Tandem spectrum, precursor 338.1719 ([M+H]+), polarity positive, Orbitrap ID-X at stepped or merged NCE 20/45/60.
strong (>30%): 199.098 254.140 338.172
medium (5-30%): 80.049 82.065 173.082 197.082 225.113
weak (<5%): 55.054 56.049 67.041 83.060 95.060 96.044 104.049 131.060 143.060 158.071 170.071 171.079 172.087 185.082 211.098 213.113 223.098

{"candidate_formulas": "C9H20F5N7O (-1.0 ppm), C16H29ClFNOS (+1.1 ppm), C17H19N7O (-1.4 ppm); 17 CHNOPSFCl formulas within 5 ppm", "formula": "C17H19N7O", "fragments": "254.140 C14H16N5+, 225.113 C13H13N4+, 199.098 C11H11N4+", "smiles": "Cc1noc(CN2CCN(c3ccc(-c4ccccn4)nn3)CC2)n1"}
